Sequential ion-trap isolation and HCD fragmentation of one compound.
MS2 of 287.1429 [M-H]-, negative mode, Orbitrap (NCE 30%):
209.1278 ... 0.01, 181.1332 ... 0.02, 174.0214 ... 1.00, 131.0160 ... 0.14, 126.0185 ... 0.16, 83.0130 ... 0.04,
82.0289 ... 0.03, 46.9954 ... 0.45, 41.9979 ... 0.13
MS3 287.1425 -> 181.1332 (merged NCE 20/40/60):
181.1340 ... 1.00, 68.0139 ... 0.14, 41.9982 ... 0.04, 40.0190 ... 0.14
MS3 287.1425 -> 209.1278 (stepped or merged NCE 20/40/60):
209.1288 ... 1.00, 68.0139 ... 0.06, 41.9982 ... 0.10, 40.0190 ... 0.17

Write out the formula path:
C13H23N2O3S- -(C3H6O2S)-> C10H17N2O-
{"formula": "C13H24N2O3S", "class": "Organic acids and derivatives > Carboxylic acids and derivatives", "smiles": "C1(C)CC(C)CN(C(=O)NC(CCSC)C(=O)O)C1"}
